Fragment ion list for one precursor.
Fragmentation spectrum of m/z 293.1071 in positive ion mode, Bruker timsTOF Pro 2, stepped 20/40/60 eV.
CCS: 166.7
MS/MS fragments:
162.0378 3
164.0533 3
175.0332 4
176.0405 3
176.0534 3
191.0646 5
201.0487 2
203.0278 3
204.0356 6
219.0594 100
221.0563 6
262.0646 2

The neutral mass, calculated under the [M+H]+ assumption, is 293.1071 - 1.0073 = 292.0998 Da.
Elemental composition C13H16N4O2S (+1.5 ppm, RDBE 8), picked from 40 formulas within 10 ppm.
Consistent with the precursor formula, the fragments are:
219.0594 C11H11N2OS+, loss of C2H6N2O
204.0356 C10H8N2OS+, loss of C3H9N2O
191.0646 C10H11N2S+, loss of C3H6N2O2
175.0332 C9H7N2S+, loss of C4H10N2O2
164.0533 C9H10NS+, loss of C4H7N3O2
Record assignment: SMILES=CNC(=O)NC(=O)C(C)Sc1nc(C)cc(C)c1C#N; formula=C13H16N4O2S
